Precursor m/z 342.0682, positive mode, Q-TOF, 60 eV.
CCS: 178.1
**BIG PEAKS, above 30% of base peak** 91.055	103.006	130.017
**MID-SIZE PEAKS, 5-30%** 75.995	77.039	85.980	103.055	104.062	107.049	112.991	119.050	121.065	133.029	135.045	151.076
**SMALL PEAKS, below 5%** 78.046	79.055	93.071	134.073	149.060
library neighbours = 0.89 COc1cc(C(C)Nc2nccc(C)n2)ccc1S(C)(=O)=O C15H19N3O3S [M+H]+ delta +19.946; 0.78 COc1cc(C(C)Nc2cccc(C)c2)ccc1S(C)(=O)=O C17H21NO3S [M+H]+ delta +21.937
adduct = [M+H]+
candidate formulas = C14H16ClN3O3S (+2.4 ppm), C13H16N3O4PS (+3.0 ppm), C14H10F3N3O4 (-4.2 ppm), C8H17F2NO9S (+5.0 ppm); 106 CHNOPSFCl formulas within 10 ppm
formula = C14H16ClN3O3S
smiles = COc1cc(C(C)Nc2ncc(Cl)cn2)ccc1S(C)(=O)=O
name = 5-chloro-N-[1-(4-methanesulfonyl-3-methoxyphenyl)ethyl]pyrimidin-2-amine
